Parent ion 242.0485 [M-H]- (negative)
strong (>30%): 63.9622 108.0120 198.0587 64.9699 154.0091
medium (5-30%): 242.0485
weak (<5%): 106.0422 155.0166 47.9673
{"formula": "C10H13NO4S", "fragments": "198.0587 C9H12NO2S-, 154.0091 C7H6O2S-, 108.0120 C2H6NO2S-, 64.9699 HO2S-, 63.9622 O2S-", "neutral_losses": "CO2 (carbon dioxide) to 198.0587", "rdbe": "5", "smiles": "Cc1ccc(S(=O)(=O)N(C)C)cc1C(=O)O", "instrument": "Orbitrap ID-X, MSn scans merged into one pseudo-MS2", "collision_energy": "merged NCE 20/30/40/60"}
